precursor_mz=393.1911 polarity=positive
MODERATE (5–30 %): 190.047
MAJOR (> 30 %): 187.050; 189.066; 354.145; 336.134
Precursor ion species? [M+H]+. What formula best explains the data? C22H24N4O3. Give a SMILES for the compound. CN(Cc1ccc(C(=O)NC2CC2)cc1)C(=O)c1cccc(N2CCNC2=O)c1. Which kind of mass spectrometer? Orbitrap ID-X. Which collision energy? NCE 30.
